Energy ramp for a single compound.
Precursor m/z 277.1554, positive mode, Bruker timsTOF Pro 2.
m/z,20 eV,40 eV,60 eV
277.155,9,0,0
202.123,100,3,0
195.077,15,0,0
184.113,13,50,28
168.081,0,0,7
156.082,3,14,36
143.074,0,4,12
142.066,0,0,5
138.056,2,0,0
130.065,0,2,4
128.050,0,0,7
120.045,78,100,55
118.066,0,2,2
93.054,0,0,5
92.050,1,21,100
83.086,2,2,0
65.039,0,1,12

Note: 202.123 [C13H16NO+] is the top peak at low CE, replaced by 92.050 [C6H6N+] once the energy is high.
adduct	[M+H]+
fragments	202.123 C13H16NO+; 195.077 C9H11N2O3+; 184.113 C13H14N+; 156.082 C11H10N+; 143.074 C10H9N+; 120.045 C7H6NO+; 92.050 C6H6N+; 65.039 C5H5+
formula	C15H20N2O3
smiles	O=C(O)CNC(=O)c1ccccc1NC1CCCCC1
